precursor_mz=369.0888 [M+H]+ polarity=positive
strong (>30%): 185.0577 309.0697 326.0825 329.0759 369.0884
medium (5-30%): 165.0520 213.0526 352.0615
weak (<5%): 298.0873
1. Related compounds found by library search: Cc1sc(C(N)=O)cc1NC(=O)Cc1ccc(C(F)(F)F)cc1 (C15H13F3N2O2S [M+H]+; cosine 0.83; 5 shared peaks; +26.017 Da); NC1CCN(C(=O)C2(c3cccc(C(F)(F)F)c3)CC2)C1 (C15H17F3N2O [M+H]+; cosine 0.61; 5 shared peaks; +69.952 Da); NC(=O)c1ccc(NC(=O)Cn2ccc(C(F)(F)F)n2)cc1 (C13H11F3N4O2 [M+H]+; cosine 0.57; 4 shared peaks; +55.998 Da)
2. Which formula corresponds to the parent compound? C17H15F3N2O2S
3. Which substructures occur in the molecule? amide, benzene ring, thiophene, trifluoromethyl
4. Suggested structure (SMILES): Cc1sc(C(N)=O)cc1NC(=O)C1(c2cccc(C(F)(F)F)c2)CC1
5. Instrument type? Bruker timsTOF Pro 2
6. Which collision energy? 20 eV
7. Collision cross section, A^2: 190.2
